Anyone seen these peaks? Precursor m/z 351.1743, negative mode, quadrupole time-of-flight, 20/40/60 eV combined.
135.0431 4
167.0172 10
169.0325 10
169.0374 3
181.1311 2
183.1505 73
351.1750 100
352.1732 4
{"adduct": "[M-H]-", "formula": "C18H28N2O3S", "fragments": "183.1505 C10H19N2O-, 169.0325 C8H9O2S-, 167.0172 C8H7O2S-", "smiles": "O=C(NCC1CCCN(S(=O)(=O)Cc2cccc(C)c2)C1)C(C)C"}
